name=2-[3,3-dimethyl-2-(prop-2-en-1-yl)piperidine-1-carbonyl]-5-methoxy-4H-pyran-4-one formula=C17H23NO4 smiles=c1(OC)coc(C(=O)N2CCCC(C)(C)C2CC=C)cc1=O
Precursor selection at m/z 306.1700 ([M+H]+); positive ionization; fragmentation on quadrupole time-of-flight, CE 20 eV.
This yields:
s over 30%: 306.1709 [C17H24NO4+]	278.1755 [C16H24NO3+]	263.1519 [C15H21NO3+]
m 5 to 30%: 260.1655 [C16H22NO2+]	246.1489 [C15H20NO2+]	220.1339 [C13H18NO2+]	218.1544 [C14H20NO+]	137.0606	126.1291 [C8H16N+]	125.0605	112.1131 [C7H14N+]	107.0500 [C7H7O+]
Ion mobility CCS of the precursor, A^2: 173.6
